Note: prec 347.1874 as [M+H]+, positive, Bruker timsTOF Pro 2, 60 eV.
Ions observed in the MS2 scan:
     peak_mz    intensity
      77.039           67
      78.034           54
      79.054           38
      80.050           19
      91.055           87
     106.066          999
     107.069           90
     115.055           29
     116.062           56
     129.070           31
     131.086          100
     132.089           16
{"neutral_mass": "346.1794", "precursor_ion": "C21H23N4O+", "fragments": "131.086 C10H11+; 129.070 C10H9+; 116.062 C9H8+; 106.066 C7H8N+; 91.055 C7H7+; 79.054 C6H7+; 78.034 C5H4N+; 77.039 C6H5+", "diagnostic_ions": "77.039 = phenyl", "formula": "C21H22N4O", "rdbe": "13", "groups": "amide; benzene ring; pyridine; pyrazole", "smiles": "Cc1cccc(C2(C(=O)Nc3ccn(CCc4ccncc4)n3)CC2)c1"}
